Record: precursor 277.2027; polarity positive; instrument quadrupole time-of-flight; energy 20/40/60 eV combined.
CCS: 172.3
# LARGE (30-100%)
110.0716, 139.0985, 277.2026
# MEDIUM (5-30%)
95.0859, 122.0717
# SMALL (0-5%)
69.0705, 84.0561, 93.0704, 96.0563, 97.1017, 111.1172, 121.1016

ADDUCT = [M+H]+
FORMULA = C15H24N4O
SMILES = Cc1nc(C2CN(C(=O)CC3CCCCC3C)C2)n[nH]1
